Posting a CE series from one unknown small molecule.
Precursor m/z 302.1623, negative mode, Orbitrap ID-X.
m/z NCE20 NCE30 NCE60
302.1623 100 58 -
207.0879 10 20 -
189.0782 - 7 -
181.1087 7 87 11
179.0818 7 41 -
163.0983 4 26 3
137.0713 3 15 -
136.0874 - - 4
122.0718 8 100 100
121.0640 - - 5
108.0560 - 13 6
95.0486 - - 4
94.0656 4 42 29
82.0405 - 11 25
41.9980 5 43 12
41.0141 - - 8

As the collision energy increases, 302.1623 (C15H20N5O2-) gives way to 122.0718 (C6H8N3-) as the dominant ion.
Q: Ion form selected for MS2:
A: [M-H]-
Q: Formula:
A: C15H21N5O2
Q: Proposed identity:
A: 3,5-dimethyl-N-{[(2R,5S)-5-(3-methyl-1H-1,2,4-triazol-5-yl)oxolan-2-yl]methyl}-1H-pyrrole-2-carboxamide
Q: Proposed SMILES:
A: Cc1cc(C)c(C(=O)NCC2CCC(c3n[nH]c(C)n3)O2)[nH]1
